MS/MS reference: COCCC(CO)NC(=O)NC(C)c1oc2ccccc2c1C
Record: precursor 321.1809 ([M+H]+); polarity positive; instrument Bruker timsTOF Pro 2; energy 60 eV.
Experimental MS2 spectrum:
|| Ion m/z || RelativeIntensity || Ion ||
|| 91.055 || 100 || C7H7+ ||
|| 115.055 || 38 || C9H7+ ||
|| 116.062 || 38 || C9H8+ ||
|| 131.050 || 73 || C9H7O+ ||
|| 131.087 || 39 || C10H11+ ||
|| 141.071 || 22 || C11H9+ ||
|| 144.058 || 70 || C10H8O+ ||
|| 159.081 || 88 || C11H11O+ ||
